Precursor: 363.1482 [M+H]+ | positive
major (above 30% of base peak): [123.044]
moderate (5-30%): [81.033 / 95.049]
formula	C19H23ClN2O3
precursor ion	C19H24ClN2O3+
fragments	123.044 C7H7O2+; 95.049 C6H7O+; 81.033 C5H5O+
smiles	Cc1cc(C(=O)NCC(c2ccccc2Cl)N2CCOCC2)c(C)o1
instrument	Bruker timsTOF Pro 2
collision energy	60 eV
ccs	185.8
